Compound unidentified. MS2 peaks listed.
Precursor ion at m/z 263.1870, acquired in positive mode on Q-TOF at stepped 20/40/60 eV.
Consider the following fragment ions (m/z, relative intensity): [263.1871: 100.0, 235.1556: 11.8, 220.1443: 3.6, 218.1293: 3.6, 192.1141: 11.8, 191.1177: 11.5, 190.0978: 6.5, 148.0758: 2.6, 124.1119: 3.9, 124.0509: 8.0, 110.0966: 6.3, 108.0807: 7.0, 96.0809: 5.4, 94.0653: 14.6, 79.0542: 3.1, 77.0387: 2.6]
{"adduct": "[M+H]+", "formula": "C14H22N4O", "smiles": "C12CCN(C)CC1CN(c1cc(OCC)ncn1)C2", "name": "4-ethoxy-6-{5-methyl-octahydro-1H-pyrrolo[3,4-c]pyridin-2-yl}pyrimidine"}
